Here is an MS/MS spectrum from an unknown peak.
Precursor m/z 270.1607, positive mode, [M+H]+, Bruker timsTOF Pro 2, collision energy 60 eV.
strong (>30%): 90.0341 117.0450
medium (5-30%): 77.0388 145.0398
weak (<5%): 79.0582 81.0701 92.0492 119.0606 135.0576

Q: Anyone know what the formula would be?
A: C16H19N3O
Q: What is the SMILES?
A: Cc1nc(-c2ccccc2)ccc1C(=O)NC(C)CN
